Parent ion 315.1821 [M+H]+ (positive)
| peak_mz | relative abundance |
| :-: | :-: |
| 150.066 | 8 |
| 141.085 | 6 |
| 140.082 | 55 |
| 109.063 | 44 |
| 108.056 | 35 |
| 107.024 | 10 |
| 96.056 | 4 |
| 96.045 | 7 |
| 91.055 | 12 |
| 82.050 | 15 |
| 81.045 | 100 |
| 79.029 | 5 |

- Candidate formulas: C17H22N4O2 (+1.7 ppm), C15H27N2O3P (-3.5 ppm), C16H26O6 (+6.0 ppm), C14H26N4O2S (-9.0 ppm); 28 CHNOPSFCl formulas within 10 ppm
- What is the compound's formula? C17H22N4O2
- Canonical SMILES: COCc1cc(NC(=O)NC(C)CCc2ccccc2)ncn1
- MS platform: Bruker timsTOF Pro 2
- Collision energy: 60 eV
- CCS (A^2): 177.3
